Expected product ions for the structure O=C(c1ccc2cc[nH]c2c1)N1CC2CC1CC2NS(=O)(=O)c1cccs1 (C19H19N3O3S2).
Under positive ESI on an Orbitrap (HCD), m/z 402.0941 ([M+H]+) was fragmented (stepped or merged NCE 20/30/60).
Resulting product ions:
strong (>30%): 144.0443 [C9H6NO+]
medium (5-30%): 116.0492 [C8H6N+] 134.0598 402.0941 [C19H20N3O3S2+]
weak (<5%): 146.9566 [C4H3O2S2+]
